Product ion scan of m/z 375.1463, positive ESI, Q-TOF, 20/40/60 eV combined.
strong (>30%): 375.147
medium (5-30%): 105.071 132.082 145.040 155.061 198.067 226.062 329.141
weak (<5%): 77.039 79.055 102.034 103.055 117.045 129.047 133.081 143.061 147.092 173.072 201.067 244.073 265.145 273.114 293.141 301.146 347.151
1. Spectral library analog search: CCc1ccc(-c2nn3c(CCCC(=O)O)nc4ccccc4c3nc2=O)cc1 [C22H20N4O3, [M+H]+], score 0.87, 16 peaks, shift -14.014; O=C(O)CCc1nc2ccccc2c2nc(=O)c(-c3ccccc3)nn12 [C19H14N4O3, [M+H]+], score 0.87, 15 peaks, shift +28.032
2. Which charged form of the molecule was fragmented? [M+H]+
3. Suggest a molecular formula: C21H18N4O3
4. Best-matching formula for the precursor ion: C21H19N4O3+
5. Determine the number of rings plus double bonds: 15
6. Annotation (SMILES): CCc1ccc(-c2nn3c(CCC(=O)O)nc4ccccc4c3nc2=O)cc1
